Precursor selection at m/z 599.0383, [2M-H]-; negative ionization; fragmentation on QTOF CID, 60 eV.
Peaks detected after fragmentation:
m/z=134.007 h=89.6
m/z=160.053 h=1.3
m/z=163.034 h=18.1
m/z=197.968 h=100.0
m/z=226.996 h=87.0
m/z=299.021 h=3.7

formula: C11H12N2O4S2
smiles: CC(C(=O)O)N(C)S(=O)(=O)c1cnc2ccsc2c1
name: 2-{N-methylthieno[3,2-b]pyridine-6-sulfonamido}propanoic acid
